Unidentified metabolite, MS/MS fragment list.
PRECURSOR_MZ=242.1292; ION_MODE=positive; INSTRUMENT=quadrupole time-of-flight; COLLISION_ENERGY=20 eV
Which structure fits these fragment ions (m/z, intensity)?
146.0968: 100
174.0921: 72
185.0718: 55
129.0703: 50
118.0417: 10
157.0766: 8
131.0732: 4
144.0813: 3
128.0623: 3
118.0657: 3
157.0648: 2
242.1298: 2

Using [M+H]+, the arithmetic 242.1292 - 1.0073 gives 241.1219 Da for M.
At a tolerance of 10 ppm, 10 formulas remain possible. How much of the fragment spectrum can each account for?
C6H17ClFN7 +0.5 ppm, 51%
C14H15N3O +1.7 ppm, 100%
C7H12FN9 +8.1 ppm, 55%
Result: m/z 174.0921 explained (C11H12NO+, C14H15N3O); not explained (C7H12FN9).
Assigned: C14H15N3O; ppm error +1.7; rings + double bonds 9.
Fragments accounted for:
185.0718 C11H9N2O+, loss of C3H7N
174.0921 C11H12NO+, loss of C3H4N2
157.0766 C10H9N2+, loss of C4H7NO
146.0968 C10H12N+, loss of C4H4N2O
144.0813 C10H10N+, loss of C4H6N2O
131.0732 C9H9N+, loss of C5H7N2O
Q: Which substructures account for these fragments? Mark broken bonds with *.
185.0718 *C(=O)c1ccc(Cn2cccn2)cc1
174.0921 *Cc1ccc(C(=O)NC2CC2)cc1
157.0766 *c1ccc(Cn2cccn2)cc1
Best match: N-cyclopropyl-4-[(1H-pyrazol-1-yl)methyl]benzamide (C14H15N3O), SMILES O=C(NC1CC1)c1ccc(Cn2cccn2)cc1
